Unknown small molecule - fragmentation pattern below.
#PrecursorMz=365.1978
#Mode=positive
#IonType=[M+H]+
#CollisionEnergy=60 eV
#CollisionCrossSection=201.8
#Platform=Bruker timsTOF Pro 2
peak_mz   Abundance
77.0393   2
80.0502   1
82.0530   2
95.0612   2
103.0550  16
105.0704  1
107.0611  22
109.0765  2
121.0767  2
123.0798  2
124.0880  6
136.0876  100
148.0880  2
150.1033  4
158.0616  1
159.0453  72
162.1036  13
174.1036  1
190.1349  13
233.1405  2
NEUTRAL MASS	364.1899
FORMULA	C21H24N4O2
RDBE	12
SMILES	Cc1ccc2oc(C(=O)NC3CCN(c4cc(C)nc(C)n4)CC3)cc2c1
NAME	N-[1-(2,6-dimethylpyrimidin-4-yl)piperidin-4-yl]-5-methyl-1-benzofuran-2-carboxamide
